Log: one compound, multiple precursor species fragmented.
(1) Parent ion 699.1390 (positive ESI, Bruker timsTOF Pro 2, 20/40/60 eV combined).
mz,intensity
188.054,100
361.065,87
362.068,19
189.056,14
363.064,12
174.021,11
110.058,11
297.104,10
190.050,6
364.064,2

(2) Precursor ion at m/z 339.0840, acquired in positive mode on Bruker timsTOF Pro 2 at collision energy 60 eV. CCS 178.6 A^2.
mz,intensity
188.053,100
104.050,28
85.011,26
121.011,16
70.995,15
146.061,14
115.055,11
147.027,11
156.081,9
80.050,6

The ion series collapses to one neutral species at 338.0749 from 699.1390 as [2M+Na]+; 338.0767 from 339.0840 as [M+H]+.
1. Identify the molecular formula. C15H18N2O3S2
2. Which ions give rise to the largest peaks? from the [2M+Na]+ precursor, 361.065 C15H18N2NaO3S2+; 174.021 C4H9NNaO3S+; 110.058 C4H9NNaO+
3. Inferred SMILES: Cc1nc(-c2ccccc2)sc1CS(=O)(=O)CC(=O)N(C)C
